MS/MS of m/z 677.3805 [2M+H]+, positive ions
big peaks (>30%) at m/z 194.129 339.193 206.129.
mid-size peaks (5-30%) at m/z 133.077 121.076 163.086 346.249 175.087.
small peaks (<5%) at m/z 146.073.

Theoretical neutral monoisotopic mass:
338.1855
Predicted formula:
C18H22N6O
Structure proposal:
Cc1ccc(C#N)c(NCC2CCC(=O)N(C)C2c2cnn(C)c2)n1
Instrument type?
Bruker timsTOF Pro 2
Collision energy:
20/40/60 eV combined
Collision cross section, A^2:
263.2
